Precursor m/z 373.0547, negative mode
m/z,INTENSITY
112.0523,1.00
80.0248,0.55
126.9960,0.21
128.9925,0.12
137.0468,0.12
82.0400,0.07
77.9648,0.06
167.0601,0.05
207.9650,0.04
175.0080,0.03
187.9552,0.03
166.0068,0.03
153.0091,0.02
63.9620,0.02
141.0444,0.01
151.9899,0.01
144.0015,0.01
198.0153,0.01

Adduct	[M-H]-
Formula	C14H16ClFN4O3S
Rdbe	8
Smiles	COCc1nc2n(n1)CCCC2NS(=O)(=O)c1cccc(Cl)c1F
Instrument	Bruker timsTOF Pro 2
Collision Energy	60 eV
Ccs	179.5
